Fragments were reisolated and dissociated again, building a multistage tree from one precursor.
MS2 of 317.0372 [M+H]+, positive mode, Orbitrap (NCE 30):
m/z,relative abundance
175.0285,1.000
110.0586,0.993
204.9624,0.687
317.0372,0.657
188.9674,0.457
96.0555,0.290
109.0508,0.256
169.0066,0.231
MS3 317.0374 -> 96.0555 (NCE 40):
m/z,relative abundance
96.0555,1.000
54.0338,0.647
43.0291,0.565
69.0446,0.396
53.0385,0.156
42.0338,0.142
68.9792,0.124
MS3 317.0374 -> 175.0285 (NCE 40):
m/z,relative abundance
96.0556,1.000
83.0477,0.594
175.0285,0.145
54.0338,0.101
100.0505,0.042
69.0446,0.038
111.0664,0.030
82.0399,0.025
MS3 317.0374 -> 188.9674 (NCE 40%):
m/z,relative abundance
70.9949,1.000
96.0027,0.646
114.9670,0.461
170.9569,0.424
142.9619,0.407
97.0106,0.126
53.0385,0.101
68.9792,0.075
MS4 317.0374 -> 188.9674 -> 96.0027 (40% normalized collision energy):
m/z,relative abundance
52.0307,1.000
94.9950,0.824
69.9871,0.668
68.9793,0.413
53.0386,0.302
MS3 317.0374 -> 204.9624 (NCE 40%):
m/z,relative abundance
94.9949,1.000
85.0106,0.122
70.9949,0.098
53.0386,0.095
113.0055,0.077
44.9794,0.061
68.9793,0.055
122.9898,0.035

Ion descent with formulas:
C10H13N4O4S2+ -(C6H7NO4S2)-> C4H6N3+
C10H13N4O4S2+ -(C6H6O2S)-> C4H7N4O2S+
C10H13N4O4S2+ -(C4H8N4O)-> C6H5O3S2+ -(CHO3S)-> C5H4S+
C10H13N4O4S2+ -(C4H8N4)-> C6H5O4S2+
Which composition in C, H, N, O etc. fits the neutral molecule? C10H12N4O4S2
Enter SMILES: Cc1cc(S(=O)(=O)NCCc2ncn[nH]2)sc1C(=O)O
